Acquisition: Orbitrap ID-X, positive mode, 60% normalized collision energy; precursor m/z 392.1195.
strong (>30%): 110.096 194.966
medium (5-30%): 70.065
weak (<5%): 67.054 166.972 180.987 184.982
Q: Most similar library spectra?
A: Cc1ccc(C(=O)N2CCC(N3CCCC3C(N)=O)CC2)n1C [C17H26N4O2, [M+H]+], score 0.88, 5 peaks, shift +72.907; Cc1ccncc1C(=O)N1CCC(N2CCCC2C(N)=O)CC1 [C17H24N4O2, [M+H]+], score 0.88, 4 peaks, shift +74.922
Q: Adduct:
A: [M+H]+
Q: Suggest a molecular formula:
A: C19H22ClN3O2S
Q: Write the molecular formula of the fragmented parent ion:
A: C19H23ClN3O2S+
Q: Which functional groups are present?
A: amide, tertiary amine, benzene ring, piperidine, pyrrolidine, thiophene, aryl chloride
Q: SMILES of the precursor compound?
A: NC(=O)C1CCCN1C1CCN(C(=O)c2cc3c(Cl)cccc3s2)CC1
Q: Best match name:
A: 1-[1-(4-chloro-1-benzothiophene-2-carbonyl)piperidin-4-yl]pyrrolidine-2-carboxamide
